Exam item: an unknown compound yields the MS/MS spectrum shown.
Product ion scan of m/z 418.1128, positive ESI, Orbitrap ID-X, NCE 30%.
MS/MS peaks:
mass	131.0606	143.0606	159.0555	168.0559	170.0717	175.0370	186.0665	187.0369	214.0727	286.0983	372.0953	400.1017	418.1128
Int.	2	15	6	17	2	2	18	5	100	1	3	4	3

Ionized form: [M+H]+. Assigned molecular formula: C19H14F3N5O3. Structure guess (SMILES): O=c1c2nnn(-c3ccccc3)c2ncn1CC(O)c1ccc(OC(F)(F)F)cc1.
